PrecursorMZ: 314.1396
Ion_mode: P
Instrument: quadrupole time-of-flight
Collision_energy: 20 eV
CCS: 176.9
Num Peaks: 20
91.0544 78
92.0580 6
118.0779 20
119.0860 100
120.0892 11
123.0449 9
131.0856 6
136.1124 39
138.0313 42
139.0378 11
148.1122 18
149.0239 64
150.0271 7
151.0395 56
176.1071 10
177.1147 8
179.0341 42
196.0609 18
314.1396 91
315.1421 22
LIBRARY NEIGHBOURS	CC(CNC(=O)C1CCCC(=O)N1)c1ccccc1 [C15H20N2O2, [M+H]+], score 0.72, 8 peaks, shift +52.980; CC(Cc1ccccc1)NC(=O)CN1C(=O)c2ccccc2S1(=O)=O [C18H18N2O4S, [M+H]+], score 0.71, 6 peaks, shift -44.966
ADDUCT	[M+H]+
CANDIDATE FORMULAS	C18H19NO4 (+2.9 ppm), C16H16FN5O (-5.0 ppm), C12H20N5O3P (+6.2 ppm), C18H20ClN3 (-7.2 ppm), C9H18F3N7S (+8.5 ppm); 35 CHNOPSFCl formulas within 10 ppm
FORMULA	C18H19NO4
FRAGMENTS	149.0239 C8H5O3+, 119.0860 C9H11+, 91.0544 C7H7+
SMILES	CC(CNC(=O)COc1ccc2c(c1)OCO2)c1ccccc1
